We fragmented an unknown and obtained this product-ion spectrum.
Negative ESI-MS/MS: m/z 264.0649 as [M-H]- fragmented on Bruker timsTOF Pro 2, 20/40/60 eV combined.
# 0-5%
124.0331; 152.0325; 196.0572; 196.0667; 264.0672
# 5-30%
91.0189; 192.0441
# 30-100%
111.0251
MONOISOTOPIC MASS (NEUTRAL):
265.0726
Major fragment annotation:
196.0572 C10H8F2NO-; 111.0251 C6H4FO-; 91.0189 C6H3O-
Which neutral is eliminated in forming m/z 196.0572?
CH2F2O
Predicted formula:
C11H11F4NO2
What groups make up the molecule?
amide, benzene ring, trifluoromethyl, aryl fluoride
Name:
2-(4-fluorophenoxy)-N-(2,2,2-trifluoroethyl)propanamide
Structural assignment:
CC(Oc1ccc(F)cc1)C(=O)NCC(F)(F)F
